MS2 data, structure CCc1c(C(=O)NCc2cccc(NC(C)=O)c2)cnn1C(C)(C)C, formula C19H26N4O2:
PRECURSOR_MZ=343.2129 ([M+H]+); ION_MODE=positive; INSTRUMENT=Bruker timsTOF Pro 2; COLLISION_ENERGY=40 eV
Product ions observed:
dominant, above 30% of base peak: 106.066 / 123.056 / 148.076. intermediate, 5-30%: 97.077. minor, below 5%: 79.055 / 95.061 / 107.049 / 270.124.
CCS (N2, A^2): 179.3
